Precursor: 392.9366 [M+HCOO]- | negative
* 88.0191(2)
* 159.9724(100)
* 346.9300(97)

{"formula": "C13H8Cl4N2O", "fragments": "159.9724 C6H4Cl2N-", "smiles": "c1(NC(=O)Nc2cc(Cl)cc(Cl)c2)cc(Cl)cc(Cl)c1", "name": "1,3-bis(3,5-dichlorophenyl)urea", "instrument": "Orbitrap ID-X, MSn scans merged into one pseudo-MS2", "collision_energy": "NCE 15/20/40/60 merged"}
